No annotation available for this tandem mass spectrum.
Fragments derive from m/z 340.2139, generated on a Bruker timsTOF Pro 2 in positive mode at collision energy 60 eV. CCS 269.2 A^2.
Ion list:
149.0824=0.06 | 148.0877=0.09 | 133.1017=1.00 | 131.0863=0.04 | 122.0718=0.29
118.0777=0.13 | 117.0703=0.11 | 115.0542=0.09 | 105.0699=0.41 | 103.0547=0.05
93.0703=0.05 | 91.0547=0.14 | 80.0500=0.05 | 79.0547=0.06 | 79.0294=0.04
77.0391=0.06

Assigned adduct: [M+H]+. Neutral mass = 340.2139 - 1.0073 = 339.2066 Da.
Only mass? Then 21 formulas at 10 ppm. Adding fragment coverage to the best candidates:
C16H26FN5O2 -1.3 ppm, 100%
C19H25N5O +2.1 ppm, 100%
C17H30N3O2P -2.8 ppm, 98%
C16H29N5OS -7.8 ppm, 100%
Coverage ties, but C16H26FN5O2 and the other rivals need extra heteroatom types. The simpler C19H25N5O is right (+2.1 ppm; RDBE 10).
Subformula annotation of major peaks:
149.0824 C7H9N4+, loss of C12H17NO
148.0877 C8H10N3+, loss of C11H16N2O
133.1017 C10H13+, loss of C9H13N5O
122.0718 C6H8N3+, loss of C13H18N2O
118.0777 C9H10+, loss of C10H16N5O
117.0703 C9H9+, loss of C10H17N5O
115.0542 C9H7+, loss of C10H19N5O
105.0699 C8H9+, loss of C11H17N5O
91.0547 C7H7+, loss of C12H19N5O; benzyl/tropylium
Suggested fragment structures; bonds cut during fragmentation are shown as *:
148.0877 *CCN(CC*)c1ncccn1
133.1017 *Cc1c(C)cc(C)cc1C
118.0777 *c1c(C)cc(C)cc1C
117.0703 *c1c(C)cc(C)cc1C
Annotation: Cc1cc(C)c(CNC(=O)N2CCN(c3ncccn3)CC2)c(C)c1, C19H25N5O
